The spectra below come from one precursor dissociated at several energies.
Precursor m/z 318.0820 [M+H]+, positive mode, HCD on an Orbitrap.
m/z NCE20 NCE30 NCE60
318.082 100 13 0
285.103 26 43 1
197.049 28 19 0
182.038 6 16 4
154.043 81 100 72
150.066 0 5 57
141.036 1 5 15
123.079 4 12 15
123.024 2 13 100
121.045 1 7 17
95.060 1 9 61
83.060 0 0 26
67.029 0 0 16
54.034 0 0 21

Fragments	154.043 C6H8N3S+, 141.036 C5H7N3S+, 95.060 C5H7N2+, 67.029 C3H3N2+
Formula	C14H12FN5OS
Smiles	Cc1cc(N)nc(SCc2nnc(-c3ccc(F)cc3)o2)n1
